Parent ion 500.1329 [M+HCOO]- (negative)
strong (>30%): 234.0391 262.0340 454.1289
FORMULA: C20H26FN3O4S2
NEUTRAL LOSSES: CH2O2 (formic acid from the adduct) to 454.1289
SMILES: CS(=O)(=O)NCC1CCCCN1C(=O)C1CSC2(c3ccc(F)cc3)CCC(=O)N12
INSTRUMENT: Orbitrap ID-X
COLLISION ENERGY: NCE 20%
